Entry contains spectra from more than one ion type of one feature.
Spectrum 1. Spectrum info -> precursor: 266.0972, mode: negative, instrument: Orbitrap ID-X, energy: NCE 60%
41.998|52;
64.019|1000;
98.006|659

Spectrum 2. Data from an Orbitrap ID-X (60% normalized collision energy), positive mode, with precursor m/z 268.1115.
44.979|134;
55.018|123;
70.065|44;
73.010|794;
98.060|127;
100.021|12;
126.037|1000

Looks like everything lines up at 267.1045 from 266.0972 as [M-H]-; 267.1042 from 268.1115 as [M+H]+ neutral.
1. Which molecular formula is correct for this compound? C12H17N3O2S
2. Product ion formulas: from the [M-H]- precursor, 98.006 C4H4NS-, 64.019 C4H2N-, 41.998 CNO-
3. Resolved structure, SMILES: Cc1cnc(C(C)NC(=O)C2CCCC(=O)N2)s1
